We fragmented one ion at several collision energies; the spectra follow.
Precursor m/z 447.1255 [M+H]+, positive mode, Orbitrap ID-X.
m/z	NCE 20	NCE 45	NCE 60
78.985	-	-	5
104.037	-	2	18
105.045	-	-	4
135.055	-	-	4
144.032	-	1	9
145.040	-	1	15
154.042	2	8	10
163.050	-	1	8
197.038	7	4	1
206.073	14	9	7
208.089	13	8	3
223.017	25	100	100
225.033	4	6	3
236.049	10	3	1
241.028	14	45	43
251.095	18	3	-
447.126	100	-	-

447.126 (C21H24ClN4O3S+) dominates at low energy and 223.017 (C9H7N2O3S+) at high energy.
Question: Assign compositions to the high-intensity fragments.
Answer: 251.095 C13H16ClN2O+, 236.049 C10H10N3O2S+, 223.017 C9H7N2O3S+, 208.089 C12H15ClN+, 206.073 C12H13ClN+, 154.042 C8H9ClN+, 145.040 C8H5N2O+
Question: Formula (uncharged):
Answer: C21H23ClN4O3S
Question: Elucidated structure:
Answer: C(NC(=O)c1nc(S(C)(=O)=O)n2ccccc12)C1CCN(c2cc(Cl)ccc2C)C1
